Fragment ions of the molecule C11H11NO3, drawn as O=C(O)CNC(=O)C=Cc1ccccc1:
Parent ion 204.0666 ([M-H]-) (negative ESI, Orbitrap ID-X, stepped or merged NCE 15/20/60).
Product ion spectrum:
[41.9981] 8 / [44.9977] 3 / [52.0188] 6 / [82.0293] 3 / [117.0706] 9 / [130.0658] 29 / [132.0815] 9 / [160.0764] 100 / [204.0659] 44
